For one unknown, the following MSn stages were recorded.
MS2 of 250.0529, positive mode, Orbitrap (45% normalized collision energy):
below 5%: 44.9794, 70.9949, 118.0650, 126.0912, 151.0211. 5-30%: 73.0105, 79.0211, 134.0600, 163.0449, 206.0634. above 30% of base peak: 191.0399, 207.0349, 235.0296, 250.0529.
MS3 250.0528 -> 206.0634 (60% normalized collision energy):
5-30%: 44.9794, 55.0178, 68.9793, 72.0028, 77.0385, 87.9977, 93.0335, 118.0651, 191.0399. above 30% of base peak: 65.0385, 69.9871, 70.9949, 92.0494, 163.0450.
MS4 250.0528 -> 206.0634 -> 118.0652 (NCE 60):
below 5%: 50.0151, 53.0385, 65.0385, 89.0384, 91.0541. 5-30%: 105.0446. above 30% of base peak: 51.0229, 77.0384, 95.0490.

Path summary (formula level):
C12H12NO3S+ -(CO2)-> C11H12NOS+
adduct: [M+H]+
formula: C12H11NO3S
smiles: c1cc(-c2nc(C)c(C(=O)O)s2)ccc1OC
